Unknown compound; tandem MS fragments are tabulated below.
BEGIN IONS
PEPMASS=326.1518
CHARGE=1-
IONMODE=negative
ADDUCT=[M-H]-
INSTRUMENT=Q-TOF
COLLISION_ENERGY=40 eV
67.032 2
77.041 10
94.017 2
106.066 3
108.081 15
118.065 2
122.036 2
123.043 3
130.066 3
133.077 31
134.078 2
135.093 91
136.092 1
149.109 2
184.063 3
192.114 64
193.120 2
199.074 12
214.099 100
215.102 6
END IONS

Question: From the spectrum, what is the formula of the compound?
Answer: C18H21N3O3
Question: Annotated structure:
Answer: CN(Cc1ccc(C(=O)O)cc1)C(=O)c1ccn(C2CCCC2)n1
Question: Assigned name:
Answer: 4-{[1-(1-cyclopentyl-1H-pyrazol-3-yl)-N-methylformamido]methyl}benzoic acid
